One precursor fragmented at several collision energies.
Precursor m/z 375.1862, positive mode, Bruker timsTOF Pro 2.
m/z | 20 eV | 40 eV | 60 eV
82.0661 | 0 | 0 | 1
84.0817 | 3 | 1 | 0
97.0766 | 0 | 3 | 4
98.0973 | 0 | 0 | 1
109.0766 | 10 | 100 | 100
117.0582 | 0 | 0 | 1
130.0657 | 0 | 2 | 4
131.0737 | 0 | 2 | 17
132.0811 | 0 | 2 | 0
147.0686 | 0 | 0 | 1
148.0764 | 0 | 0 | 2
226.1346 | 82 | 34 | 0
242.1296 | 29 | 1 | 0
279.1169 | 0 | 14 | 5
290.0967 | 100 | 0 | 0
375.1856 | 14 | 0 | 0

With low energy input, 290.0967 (C14H16N3O2S+) is the prominent product ion; with high energy input, 109.0766 (C6H9N2+) is.
Ion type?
[M+H]+
Fragment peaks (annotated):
290.0967 C14H16N3O2S+; 279.1169 C14H19N2O2S+; 226.1346 C14H16N3+; 131.0737 C9H9N+; 109.0766 C6H9N2+
Anyone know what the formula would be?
C19H26N4O2S
Inferred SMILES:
Cc1cc(CN2CCc3cc(S(=O)(=O)N4CCCCC4)ccc32)n(C)n1
